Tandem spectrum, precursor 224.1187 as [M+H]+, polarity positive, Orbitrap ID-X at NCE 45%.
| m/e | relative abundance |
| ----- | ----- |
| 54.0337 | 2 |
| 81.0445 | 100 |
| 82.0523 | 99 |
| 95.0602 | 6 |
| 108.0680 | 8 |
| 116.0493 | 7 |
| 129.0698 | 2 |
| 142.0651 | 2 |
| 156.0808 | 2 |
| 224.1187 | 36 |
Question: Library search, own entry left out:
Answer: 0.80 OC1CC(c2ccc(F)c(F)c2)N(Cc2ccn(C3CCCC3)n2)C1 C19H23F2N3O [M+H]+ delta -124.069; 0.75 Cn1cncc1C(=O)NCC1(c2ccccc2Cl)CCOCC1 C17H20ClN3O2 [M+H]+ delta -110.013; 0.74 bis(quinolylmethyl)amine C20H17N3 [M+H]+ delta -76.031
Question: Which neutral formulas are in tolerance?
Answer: C14H13N3 (+2.1 ppm), C11H14FN3O (-3.0 ppm)
Question: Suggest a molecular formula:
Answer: C14H13N3
Question: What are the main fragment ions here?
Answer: 116.0493 C8H6N+, 108.0680 C6H8N2+, 95.0602 C5H7N2+, 82.0523 C4H6N2+, 81.0445 C4H5N2+
Question: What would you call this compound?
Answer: Fadrozole
Question: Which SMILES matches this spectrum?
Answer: c1ncn2c1CCCC2c1ccc(C#N)cc1
